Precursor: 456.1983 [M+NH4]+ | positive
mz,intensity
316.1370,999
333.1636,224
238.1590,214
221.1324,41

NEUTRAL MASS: 438.1647
CANDIDATE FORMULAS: C21H30N2O4S2 (-0.5 ppm), C20H28FN4O2PS (-2.3 ppm), C16H30F4N2O3S2 (+2.5 ppm), C15H26F4N2O8 (+4.4 ppm); 113 CHNOPSFCl formulas within 5 ppm
FORMULA: C21H30N2O4S2
FRAGMENTS: 333.1636 C18H25N2O2S+, 316.1370 C18H22NO2S+, 238.1590 C17H20N+
CLASS: Benzene and substituted derivatives / Biphenyls and derivatives
GROUPS: sulfonamide, benzene ring
SMILES: CC(CNS(=O)(=O)C(C)C)c1ccc(-c2ccc(CCNS(C)(=O)=O)cc2)cc1
NAME: Mibampator
INSTRUMENT: Orbitrap ID-X
COLLISION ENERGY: NCE 20
